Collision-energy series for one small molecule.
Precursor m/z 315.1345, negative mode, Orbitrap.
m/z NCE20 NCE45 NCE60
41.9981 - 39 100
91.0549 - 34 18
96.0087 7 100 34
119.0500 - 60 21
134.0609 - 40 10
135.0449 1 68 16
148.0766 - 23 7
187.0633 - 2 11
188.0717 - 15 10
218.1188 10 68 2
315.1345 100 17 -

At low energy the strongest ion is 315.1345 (C17H19N2O4-), but at high energy 41.9981 (CNO-) outgrows it.
What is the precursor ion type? [M-H]-. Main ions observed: 218.1188 C13H16NO2-, 188.0717 C11H10NO2-, 187.0633 C11H9NO2-, 148.0766 C9H10NO-, 134.0609 C8H8NO-, 119.0500 C8H7O-, 96.0087 C4H2NO2-, 91.0549 C7H7-. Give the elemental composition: C17H20N2O4. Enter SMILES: O=C1CC(Cc2ccc(C(=O)N3CCCC3CO)cc2)C(=O)N1.
